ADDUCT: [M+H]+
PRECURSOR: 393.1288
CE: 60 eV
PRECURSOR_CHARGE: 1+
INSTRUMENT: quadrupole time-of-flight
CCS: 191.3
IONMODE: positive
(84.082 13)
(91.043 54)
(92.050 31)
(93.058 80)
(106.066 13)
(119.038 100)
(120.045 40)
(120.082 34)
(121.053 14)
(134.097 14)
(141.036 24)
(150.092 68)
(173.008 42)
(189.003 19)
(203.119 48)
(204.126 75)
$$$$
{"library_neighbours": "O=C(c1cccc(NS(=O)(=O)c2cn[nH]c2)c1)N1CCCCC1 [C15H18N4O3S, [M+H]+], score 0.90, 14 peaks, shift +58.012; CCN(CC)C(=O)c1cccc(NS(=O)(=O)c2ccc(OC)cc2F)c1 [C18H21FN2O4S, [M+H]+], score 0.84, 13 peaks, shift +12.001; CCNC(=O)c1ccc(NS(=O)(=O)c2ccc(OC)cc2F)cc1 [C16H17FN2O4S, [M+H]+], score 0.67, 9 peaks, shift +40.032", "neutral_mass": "392.1206", "candidate_formulas": "C19H21FN2O4S (+2.3 ppm), C17H27Cl2N2O2P (+7.1 ppm), C20H12N10 (-7.9 ppm); 160 CHNOPSFCl formulas within 10 ppm", "formula": "C19H21FN2O4S", "diagnostic_ions": "84.082 = tetrahydropyridinium (piperidine type)", "smiles": "COc1ccc(S(=O)(=O)Nc2cccc(C(=O)N3CCCCC3)c2)c(F)c1"}
